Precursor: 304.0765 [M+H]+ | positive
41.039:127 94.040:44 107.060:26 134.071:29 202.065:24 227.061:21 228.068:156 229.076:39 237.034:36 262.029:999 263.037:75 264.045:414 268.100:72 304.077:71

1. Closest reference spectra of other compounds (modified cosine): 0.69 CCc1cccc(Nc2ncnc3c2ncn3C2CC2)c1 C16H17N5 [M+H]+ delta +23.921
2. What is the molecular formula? C14H11ClFN5
3. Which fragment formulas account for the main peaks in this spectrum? 268.100 C14H11FN5+; 264.045 C11H8ClFN5+; 263.037 C11H7ClFN5+; 262.029 C11H6ClFN5+; 229.076 C11H8FN5+; 228.068 C11H7FN5+; 41.039 C3H5+
4. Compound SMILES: c1c(Nc2ncnc3c2ncn3C2CC2)ccc(F)c1Cl
5. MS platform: Orbitrap ID-X
6. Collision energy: NCE 60
